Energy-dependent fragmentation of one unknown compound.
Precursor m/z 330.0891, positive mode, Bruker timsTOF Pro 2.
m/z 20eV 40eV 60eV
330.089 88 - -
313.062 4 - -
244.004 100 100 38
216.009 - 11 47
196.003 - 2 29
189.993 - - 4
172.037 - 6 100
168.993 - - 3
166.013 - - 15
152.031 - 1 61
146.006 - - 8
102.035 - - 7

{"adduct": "[M+H]+", "fragments": "244.004 C10H5F3NOS+, 216.009 C9H5F3NS+, 196.003 C9H4F2NS+", "formula": "C14H14F3N3OS", "smiles": "Cc1c(C(=O)N2CCC(N)C2)sc2nc(C(F)(F)F)ccc12"}
